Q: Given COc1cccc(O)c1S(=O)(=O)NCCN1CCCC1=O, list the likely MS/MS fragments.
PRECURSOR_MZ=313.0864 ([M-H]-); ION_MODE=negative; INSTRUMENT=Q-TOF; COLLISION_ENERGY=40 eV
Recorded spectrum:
84.045	20	C4H6NO-
92.027	25	C6H4O-
93.035	17	C6H5O-
108.022	69	C6H4O2-
109.029	33	C6H5O2-
121.030	68	C7H5O2-
123.046	38	C7H7O2-
124.017	100
154.981	65	C6H3O3S-
171.983	25	C6H4O4S-
172.991	45	C6H5O4S-
313.088	17	C13H17N2O5S-
CCS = 169.9
